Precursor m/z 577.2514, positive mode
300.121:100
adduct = [2M+Na]+
formula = C15H19NO4
instrument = Bruker timsTOF Pro 2
collision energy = 20 eV
ccs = 237.4
